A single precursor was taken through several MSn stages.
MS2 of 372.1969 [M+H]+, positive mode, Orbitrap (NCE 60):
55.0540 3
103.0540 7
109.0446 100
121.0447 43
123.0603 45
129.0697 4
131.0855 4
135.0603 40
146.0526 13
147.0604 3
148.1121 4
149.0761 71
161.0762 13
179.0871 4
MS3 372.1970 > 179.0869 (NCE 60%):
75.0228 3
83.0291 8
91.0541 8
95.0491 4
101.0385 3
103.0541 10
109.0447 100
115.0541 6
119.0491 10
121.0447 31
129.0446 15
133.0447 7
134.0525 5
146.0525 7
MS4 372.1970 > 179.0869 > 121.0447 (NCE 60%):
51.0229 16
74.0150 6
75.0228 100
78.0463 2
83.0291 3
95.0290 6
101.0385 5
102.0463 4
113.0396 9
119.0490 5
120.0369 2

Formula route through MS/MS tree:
C22H27FNO3+ -(C11H15NO2)-> C11H12FO+ -(C3H6O)-> C8H6F+
{"formula": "C22H26FNO3", "smiles": "c1(C)cc(C)cc(C(O)CNC(=O)C2(c3ccc(F)cc3)CCOCC2)c1", "name": "N-[2-(3,5-dimethylphenyl)-2-hydroxyethyl]-4-(4-fluorophenyl)oxane-4-carboxamide"}
